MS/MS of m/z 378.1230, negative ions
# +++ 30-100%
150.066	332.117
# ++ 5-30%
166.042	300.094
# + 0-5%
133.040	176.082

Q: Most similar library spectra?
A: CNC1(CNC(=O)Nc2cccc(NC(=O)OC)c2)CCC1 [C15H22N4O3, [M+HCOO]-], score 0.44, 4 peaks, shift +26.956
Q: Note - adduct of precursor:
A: [M+HCOO]-
Q: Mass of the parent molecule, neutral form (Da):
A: 333.1244
Q: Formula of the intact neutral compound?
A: C17H20ClN3O2
Q: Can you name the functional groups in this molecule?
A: methoxy; urea; benzene ring; pyridine; aryl chloride
Q: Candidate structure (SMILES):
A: COC(c1ccc(Cl)cc1)C(C)NC(=O)NCc1ccncc1
Q: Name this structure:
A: 1-[1-(4-chlorophenyl)-1-methoxypropan-2-yl]-3-[(pyridin-4-yl)methyl]urea
Q: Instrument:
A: Bruker timsTOF Pro 2
Q: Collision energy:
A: 20 eV
Q: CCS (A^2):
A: 190.5
